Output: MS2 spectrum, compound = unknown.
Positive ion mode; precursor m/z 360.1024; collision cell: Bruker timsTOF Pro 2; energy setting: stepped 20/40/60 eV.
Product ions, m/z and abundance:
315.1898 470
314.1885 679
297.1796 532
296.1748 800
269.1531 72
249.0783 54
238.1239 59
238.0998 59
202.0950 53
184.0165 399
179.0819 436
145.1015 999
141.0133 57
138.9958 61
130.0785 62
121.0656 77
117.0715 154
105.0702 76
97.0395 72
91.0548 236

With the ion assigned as [M+H]+, the free molecule has mass 360.1024 - 1.0073 = 359.0951.
Formula: C17H17N3O4S, +3.2 ppm, RDBE 11 (one of 104 candidates at 10 ppm).
Which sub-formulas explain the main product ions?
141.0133 C5H5N2OS+, loss of C12H13NO3
138.9958 C5H3N2OS+, loss of C12H15NO3
121.0656 C8H9O+, loss of C9H9N3O3S
105.0702 C8H9+, loss of C9H9N3O4S
91.0548 C7H7+, loss of C10H11N3O4S; benzyl/tropylium
Bond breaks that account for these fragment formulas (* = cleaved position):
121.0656 *Cc1ccccc1OC
91.0548 *Cc1ccccc1*
The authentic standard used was N-[(2-methoxyphenyl)methyl]-N-methyl-2-[2-oxo-5-(thiophen-2-yl)-2,3-dihydro-1,3,4-oxadiazol-3-yl]acetamide, C17H17N3O4S, SMILES COc1ccccc1CN(C)C(=O)Cn1nc(-c2cccs2)oc1=O.
